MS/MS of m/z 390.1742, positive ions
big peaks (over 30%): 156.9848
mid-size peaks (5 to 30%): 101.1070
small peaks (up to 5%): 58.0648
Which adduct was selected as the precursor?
[M+H]+
Calculate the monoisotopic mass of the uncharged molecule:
389.1670
Which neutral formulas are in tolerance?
C21H25ClFN3O (-0.2 ppm), C11H23ClF3N9O (+0.8 ppm), C13H23N7O7 (+2.6 ppm); 46 CHNOPSFCl formulas within 5 ppm
Best-fit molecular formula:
C21H25ClFN3O
Which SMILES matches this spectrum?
Cc1ccc(C(CNC(=O)c2c(F)cccc2Cl)N2CCN(C)CC2)cc1
Instrument:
Orbitrap ID-X
Which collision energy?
NCE 60
